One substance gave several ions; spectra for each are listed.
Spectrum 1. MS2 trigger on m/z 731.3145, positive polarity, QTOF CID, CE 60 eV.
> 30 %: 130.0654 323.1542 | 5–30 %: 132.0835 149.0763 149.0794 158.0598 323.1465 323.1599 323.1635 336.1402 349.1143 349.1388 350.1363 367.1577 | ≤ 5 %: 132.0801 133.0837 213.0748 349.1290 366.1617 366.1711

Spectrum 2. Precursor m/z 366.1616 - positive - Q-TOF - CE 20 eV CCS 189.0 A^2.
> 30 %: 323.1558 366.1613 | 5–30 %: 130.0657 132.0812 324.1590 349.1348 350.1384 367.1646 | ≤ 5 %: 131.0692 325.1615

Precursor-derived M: 365.1536 from 731.3145 as [2M+H]+; 365.1543 from 366.1616 as [M+H]+.
Determine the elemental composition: C21H20FN3O2
Write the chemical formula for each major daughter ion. from the [2M+H]+ precursor, 366.1617 C21H21FN3O2+; 158.0598 C10H8NO+; 149.0763 C10H10F+; 132.0801 C9H10N+; 130.0654 C9H8N+
2D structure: NC(=O)c1cn(CC(=O)N2CCC(c3cccc(F)c3)C2)c2ccccc12
